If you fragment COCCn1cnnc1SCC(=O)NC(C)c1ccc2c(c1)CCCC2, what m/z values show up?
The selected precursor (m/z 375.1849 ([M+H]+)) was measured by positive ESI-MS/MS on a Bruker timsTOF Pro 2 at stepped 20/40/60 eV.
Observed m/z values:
Strong, > 30 %: [159.1176 [C12H15+]	217.0764	117.0703 [C9H9+]]
Medium, 5–30 %: [200.0494	131.0860 [C10H11+]	375.1860 [C19H27N4O2S+]	115.0545 [C9H7+]	91.0546 [C7H7+]]
Weak, ≤ 5 %: [219.0727	130.0779 [C10H10+]	142.0074 [C4H4N3OS+]	114.0123 [C3H4N3S+]]
